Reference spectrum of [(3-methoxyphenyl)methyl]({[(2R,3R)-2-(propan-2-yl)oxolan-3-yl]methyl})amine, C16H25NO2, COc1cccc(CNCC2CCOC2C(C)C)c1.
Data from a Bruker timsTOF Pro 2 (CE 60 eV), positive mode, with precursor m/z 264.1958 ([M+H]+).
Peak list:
strong (30-100%): 77.039 [C6H5+]	78.047 [C6H6+]	91.055 [C7H7+]	121.066 [C8H9O+]
medium (5-30%): 65.039 [C5H5+]	106.042 [C7H6O+]
CCS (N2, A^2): 164.4
